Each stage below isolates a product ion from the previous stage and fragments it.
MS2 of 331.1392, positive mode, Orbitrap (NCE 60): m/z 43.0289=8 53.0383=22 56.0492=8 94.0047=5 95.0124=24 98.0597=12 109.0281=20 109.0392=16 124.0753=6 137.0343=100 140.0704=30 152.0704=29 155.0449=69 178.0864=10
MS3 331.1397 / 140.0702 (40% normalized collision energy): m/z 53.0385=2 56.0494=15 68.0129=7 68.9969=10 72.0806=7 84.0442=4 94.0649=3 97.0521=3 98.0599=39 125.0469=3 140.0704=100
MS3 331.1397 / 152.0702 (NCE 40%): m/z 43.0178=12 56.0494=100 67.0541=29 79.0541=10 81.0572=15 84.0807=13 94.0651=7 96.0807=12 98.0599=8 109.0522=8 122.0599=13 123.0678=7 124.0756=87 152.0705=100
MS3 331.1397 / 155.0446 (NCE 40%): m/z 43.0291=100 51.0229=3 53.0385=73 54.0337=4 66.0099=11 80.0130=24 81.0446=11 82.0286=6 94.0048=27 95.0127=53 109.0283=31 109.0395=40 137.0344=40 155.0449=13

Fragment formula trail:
C16H19N4O4+, minus C9H9N3O2 gives C7H10NO2+
C16H19N4O4+, minus C8H9N3O2 gives C8H10NO2+
Name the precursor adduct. [M+H]+. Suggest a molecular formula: C16H18N4O4. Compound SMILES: Cc1cc(OC2CN(C(=O)c3ccc(=O)n(C)n3)C2)cc(=O)n1C.
